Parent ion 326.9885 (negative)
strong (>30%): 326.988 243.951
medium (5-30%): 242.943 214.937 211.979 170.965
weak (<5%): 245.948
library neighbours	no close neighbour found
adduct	[M-H]-
neutral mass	327.9952
formula	C12H10Cl2N4OS
fragments	243.951 C8H4Cl2N3S-, 211.979 C8H4Cl2N3-
smiles	O=C1NCCC1Sc1n[nH]c(-c2cc(Cl)cc(Cl)c2)n1
name	3-{[5-(3,5-dichlorophenyl)-1H-1,2,4-triazol-3-yl]sulfanyl}pyrrolidin-2-one
instrument	Bruker timsTOF Pro 2
collision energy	20/40/60 eV combined
ccs	173.7
